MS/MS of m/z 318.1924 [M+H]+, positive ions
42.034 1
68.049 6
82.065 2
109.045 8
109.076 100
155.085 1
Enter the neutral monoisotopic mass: 317.1852
Which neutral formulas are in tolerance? C16H23N5O2 (-0.2 ppm), C11H26F3N5S (-3.1 ppm), C11H23F4N5O (+3.9 ppm); 9 CHNOPSFCl formulas within 5 ppm
Which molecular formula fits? C16H23N5O2
Q: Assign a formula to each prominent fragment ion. 109.076 C6H9N2+; 68.049 C4H6N+
Structure, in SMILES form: COc1cnc(OC2CCN(Cc3cn(C)nc3C)CC2)nc1
Name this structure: 2-({1-[(1,3-dimethyl-1H-pyrazol-4-yl)methyl]piperidin-4-yl}oxy)-5-methoxypyrimidine
MS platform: Orbitrap ID-X
Energy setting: NCE 60%
